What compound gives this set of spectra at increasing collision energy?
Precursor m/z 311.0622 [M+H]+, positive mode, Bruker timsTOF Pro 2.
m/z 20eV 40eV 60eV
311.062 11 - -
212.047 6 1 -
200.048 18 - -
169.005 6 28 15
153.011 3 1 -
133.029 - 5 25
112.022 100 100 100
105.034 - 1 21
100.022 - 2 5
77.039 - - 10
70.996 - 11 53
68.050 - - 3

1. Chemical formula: C14H15ClN2O2S
2. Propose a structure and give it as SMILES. Cc1ncc(CN(C)Cc2cccc(C(=O)O)c2Cl)s1
3. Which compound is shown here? 2-chloro-3-({methyl[(2-methyl-1,3-thiazol-5-yl)methyl]amino}methyl)benzoic acid
